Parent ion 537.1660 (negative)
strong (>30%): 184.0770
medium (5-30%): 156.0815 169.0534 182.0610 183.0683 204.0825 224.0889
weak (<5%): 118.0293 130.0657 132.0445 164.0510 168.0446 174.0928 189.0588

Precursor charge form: [2M-H]-. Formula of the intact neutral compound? C13H13F2NO3. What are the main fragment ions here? 224.0889 C12H12F2NO-; 204.0825 C12H11FNO-; 184.0770 C12H10NO-. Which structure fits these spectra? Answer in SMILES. CC1(C(=O)Nc2cccc(CC(=O)O)c2)CC1(F)F. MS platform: Bruker timsTOF Pro 2. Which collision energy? 60 eV. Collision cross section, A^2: 221.3.
